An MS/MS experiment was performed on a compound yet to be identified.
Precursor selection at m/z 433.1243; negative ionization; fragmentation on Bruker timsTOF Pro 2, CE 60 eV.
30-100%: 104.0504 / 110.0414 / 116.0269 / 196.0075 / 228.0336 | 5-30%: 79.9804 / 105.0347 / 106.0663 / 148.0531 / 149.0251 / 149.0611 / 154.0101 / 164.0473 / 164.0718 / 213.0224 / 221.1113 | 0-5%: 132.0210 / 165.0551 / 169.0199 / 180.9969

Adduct [M-H]- -> M = 433.1243 + 1.0073 = 434.1316 Da
Accurate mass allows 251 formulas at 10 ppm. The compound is C21H23FN2O5S (+0.9 ppm, 11 rings plus double bonds).
The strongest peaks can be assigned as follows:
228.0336 C9H10NO4S-, loss of C12H12FNO
213.0224 C9H9O4S-, loss of C12H13FN2O
196.0075 C8H6NO3S-, loss of C13H16FNO2
149.0611 C9H9O2-, loss of C12H13FN2O3S
116.0269 C8H4O-, loss of C13H18FN2O4S
110.0414 C6H5FN-, loss of C15H17NO5S
104.0504 C7H6N-, loss of C14H16FNO5S
Structural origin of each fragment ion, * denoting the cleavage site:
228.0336 *N(*)S(=O)(=O)c1ccc(CC(=O)OC)cc1
213.0224 *S(=O)(=O)c1ccc(CC(=O)OC)cc1
149.0611 *c1ccc(CC(=O)OC)cc1
116.0269 *C(=O)Cc1ccc(*)cc1
The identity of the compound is COC(=O)Cc1ccc(S(=O)(=O)N2CCC(C(=O)Nc3ccc(F)cc3)CC2)cc1, formula C21H23FN2O5S.
